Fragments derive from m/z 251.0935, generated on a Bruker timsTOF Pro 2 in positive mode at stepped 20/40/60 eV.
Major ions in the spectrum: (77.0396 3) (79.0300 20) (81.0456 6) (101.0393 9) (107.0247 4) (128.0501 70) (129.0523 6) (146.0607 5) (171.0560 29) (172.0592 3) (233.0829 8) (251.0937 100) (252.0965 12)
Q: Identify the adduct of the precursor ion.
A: [M+H]+
Q: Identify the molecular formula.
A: C14H10N4O
Q: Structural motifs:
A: amide, benzene ring, pyridine
Q: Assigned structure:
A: O=C(Nc1ccc2ccccc2n1)c1cnccn1
